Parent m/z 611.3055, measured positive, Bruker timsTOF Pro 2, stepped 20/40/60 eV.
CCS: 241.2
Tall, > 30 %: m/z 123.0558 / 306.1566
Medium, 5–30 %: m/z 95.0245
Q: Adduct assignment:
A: [2M+H]+
Q: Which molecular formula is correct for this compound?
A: C14H19N5O3
Q: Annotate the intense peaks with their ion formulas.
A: 306.1566 C14H20N5O3+, 123.0558 C6H7N2O+, 95.0245 C4H3N2O+
Q: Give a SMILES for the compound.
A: CCn1cc(C(=O)N2CCOC(C)C2c2nc(C)no2)cn1
